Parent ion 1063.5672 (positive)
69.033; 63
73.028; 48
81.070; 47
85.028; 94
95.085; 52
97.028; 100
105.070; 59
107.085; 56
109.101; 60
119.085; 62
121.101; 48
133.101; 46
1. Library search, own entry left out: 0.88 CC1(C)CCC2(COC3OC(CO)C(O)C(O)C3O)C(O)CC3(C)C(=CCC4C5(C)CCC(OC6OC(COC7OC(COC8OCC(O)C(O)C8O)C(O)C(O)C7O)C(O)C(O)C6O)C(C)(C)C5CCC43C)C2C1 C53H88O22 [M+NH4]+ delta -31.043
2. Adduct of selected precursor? [M+H]+
3. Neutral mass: 1062.5611
4. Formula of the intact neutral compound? C52H86O22
5. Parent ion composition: C52H87O22+
6. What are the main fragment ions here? 97.028 C5H5O2+; 85.028 C4H5O2+; 81.070 C6H9+; 73.028 C3H5O2+; 69.033 C4H5O+
7. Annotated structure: O(C1COC(OC2CCC3(C)C(CCC4(C)C3CCC35OCC6(CCC(C)(C)CC63)C(O)CC45C)C2(C)CO)C(OC2OC(CO)C(O)C(O)C2O)C1O)C1OC(CO)C(O)C(O)C1OC1OCC(O)C(O)C1O
8. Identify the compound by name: desglucoanagalloside B
9. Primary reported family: Primulaceae
10. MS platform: Orbitrap ID-X
11. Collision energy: NCE 60%
